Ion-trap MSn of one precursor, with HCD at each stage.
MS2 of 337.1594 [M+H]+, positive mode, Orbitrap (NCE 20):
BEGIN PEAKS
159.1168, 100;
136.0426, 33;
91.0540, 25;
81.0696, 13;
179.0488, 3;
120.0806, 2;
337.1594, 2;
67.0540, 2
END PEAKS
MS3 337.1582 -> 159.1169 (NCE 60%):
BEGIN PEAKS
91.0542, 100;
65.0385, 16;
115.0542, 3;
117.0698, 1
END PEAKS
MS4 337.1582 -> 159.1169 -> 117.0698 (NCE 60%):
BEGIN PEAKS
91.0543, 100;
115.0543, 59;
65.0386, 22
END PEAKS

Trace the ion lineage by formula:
C17H25N2O3S+ -(C5H10N2O3S)-> C12H15+ -(C3H6)-> C9H9+
FORMULA: C17H24N2O3S
SMILES: O=C(NC(c1ccccc1)C1CCCC1)N1CCS(=O)(=O)CC1
